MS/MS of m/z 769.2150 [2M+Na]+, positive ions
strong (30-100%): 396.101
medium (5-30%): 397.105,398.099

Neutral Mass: 373.1115
Formula: C17H24ClNO4S
Instrument: Bruker timsTOF Pro 2
Collision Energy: stepped 20/40/60 eV
Ccs: 259.4
